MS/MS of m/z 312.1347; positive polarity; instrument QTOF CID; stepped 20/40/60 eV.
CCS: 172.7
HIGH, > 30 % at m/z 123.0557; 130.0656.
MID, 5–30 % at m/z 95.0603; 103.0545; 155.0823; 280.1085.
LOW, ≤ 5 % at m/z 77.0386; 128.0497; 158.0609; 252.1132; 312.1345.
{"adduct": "[M+H]+", "candidate_formulas": "C9H19ClFN7O2 (+0.5 ppm), C17H17N3O3 (+1.4 ppm), C14H21ClF3NO (+3.4 ppm), C11H18N7O2P (+4.7 ppm); 36 CHNOPSFCl formulas within 10 ppm", "formula": "C17H17N3O3", "fragments": "155.0823 C7H11N2O2+; 130.0656 C9H8N+; 123.0557 C6H7N2O+", "smiles": "COC(=O)c1[nH]c(C)cc1NC(=O)Cc1c[nH]c2ccccc12"}
